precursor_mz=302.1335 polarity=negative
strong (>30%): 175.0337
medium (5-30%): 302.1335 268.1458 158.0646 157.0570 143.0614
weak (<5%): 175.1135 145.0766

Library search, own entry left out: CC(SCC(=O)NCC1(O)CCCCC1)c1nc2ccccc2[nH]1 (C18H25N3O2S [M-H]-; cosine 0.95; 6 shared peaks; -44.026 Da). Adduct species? [M-H]-. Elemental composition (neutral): C16H21N3OS. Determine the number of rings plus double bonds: 8. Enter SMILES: C1CCC(NC(=O)CSC(C)c2nc3ccccc3[nH]2)C1. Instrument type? Bruker timsTOF Pro 2. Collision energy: 20 eV. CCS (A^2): 172.2.
